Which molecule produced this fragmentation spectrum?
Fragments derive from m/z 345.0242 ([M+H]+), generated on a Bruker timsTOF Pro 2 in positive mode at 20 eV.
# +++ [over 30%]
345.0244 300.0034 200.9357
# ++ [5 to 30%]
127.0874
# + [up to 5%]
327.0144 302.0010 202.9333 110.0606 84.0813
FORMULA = C13H14BrFN2O3
NAME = 1-(4-bromo-3-fluorobenzoyl)-3-hydroxypiperidine-3-carboxamide
SMILES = NC(=O)C1(O)CCCN(C(=O)c2ccc(Br)c(F)c2)C1
